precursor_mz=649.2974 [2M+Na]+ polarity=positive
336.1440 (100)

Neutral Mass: 313.1539
Formula: C16H19N5O2
Fragments: 336.1440 C16H19N5NaO2+
Rdbe: 10
Instrument: Bruker timsTOF Pro 2
Collision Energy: 60 eV
Ccs: 260.8
